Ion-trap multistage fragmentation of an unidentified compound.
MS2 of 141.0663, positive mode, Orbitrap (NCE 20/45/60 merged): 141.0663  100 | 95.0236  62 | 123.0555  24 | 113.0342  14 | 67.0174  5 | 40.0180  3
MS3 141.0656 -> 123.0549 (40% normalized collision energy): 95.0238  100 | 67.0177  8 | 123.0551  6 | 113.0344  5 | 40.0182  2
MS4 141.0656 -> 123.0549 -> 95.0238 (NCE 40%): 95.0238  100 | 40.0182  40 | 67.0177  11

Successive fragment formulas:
C6H9N2O2+ -(H2O)-> C6H7N2O+ -(C2H4)-> C4H3N2O+
Which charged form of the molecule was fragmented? [M+H]+
Formula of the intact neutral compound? C6H8N2O2
Structure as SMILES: CCn1ccc(C(=O)O)n1
